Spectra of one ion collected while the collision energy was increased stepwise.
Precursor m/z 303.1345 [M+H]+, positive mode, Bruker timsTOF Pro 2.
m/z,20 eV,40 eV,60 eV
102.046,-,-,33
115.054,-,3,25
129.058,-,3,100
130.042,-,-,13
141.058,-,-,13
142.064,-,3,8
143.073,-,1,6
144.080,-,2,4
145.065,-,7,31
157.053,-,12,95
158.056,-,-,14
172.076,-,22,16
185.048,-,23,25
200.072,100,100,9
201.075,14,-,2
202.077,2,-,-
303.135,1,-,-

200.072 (C12H10NO2+) is most intense at low collision energy but is overtaken by 129.058 (C9H7N+) at high collision energy.
Annotate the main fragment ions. 200.072 C12H10NO2+; 185.048 C11H7NO2+; 172.076 C11H10NO+; 157.053 C10H7NO+; 141.058 C10H7N+; 129.058 C9H7N+
What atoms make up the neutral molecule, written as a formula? C16H18N2O4
Give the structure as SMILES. COC(=O)CCNC(=O)c1c[nH]cc1-c1cccc(OC)c1
Assigned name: methyl 3-{[4-(3-methoxyphenyl)-1H-pyrrol-3-yl]formamido}propanoate
